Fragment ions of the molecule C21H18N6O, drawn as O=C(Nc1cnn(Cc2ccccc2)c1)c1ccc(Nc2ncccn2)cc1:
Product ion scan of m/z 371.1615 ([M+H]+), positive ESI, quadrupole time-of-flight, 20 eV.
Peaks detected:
91.054(377) / 157.076(32) / 172.088(40) / 198.067(625) / 262.135(241) / 288.113(36) / 293.115(30) / 371.162(1000)
